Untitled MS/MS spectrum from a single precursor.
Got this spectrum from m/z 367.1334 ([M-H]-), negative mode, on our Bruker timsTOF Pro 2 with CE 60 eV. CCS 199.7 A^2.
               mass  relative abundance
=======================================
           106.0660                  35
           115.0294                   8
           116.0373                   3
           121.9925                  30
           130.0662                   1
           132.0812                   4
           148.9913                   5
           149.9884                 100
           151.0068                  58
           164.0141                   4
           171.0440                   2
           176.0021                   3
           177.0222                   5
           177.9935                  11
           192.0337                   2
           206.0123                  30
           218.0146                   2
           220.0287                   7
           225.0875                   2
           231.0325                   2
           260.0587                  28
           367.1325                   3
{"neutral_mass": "368.1404", "precursor_ion": "C20H20ClN4O-", "fragments": "260.0587 C13H11ClN3O-, 220.0287 C10H7ClN3O-, 206.0123 C9H5ClN3O-, 177.9935 C8H3ClN2O-, 151.0068 C7H4ClN2-, 148.9913 C7H2ClN2-, 115.0294 C7H3N2-, 106.0660 C7H8N-", "formula": "C20H21ClN4O", "rdbe": "12", "groups": "amide; aniline nitrogen; benzene ring; piperidine; pyrazole; aryl chloride", "smiles": "Cc1cccc(NC2CCN(C(=O)c3n[nH]c4ccc(Cl)cc34)CC2)c1", "name": "1-(5-chloro-1H-indazole-3-carbonyl)-N-(3-methylphenyl)piperidin-4-amine"}
